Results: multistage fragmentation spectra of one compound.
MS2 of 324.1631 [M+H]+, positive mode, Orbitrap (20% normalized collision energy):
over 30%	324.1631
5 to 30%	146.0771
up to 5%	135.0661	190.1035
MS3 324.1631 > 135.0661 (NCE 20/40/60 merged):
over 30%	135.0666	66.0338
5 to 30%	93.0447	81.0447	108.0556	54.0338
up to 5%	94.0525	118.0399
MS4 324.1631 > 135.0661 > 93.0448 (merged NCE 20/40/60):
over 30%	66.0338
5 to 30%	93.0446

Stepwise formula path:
C15H20F2N5O+ -(C9H13F2NO)-> C6H7N4+ -(CH2N2)-> C5H5N2+
Formula: C15H19F2N5O
Smiles: Cc1cncnc1-c1noc(CC2CCN(CC(F)F)CC2)n1
